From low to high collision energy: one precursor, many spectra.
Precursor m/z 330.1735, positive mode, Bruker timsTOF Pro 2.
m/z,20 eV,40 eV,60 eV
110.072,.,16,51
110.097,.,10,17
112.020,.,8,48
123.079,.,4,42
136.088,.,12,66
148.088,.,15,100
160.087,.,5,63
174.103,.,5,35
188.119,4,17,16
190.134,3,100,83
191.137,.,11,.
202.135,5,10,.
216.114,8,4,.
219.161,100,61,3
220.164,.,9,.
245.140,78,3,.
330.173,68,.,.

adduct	[M+H]+
fragments	245.140 C13H17N4O+, 219.161 C12H19N4+, 190.134 C11H16N3+, 174.103 C10H12N3+, 160.087 C9H10N3+, 123.079 C8H11O+, 112.020 C5H3FNO+, 110.097 C7H12N+
formula	C17H20FN5O
smiles	O=C(c1cc(F)c[nH]1)N1CC(c2nc(C3CC3)n[nH]2)C(C2CC2)C1
name	3-cyclopropyl-5-[(3R,4R)-4-cyclopropyl-1-(4-fluoro-1H-pyrrole-2-carbonyl)pyrrolidin-3-yl]-1H-1,2,4-triazole
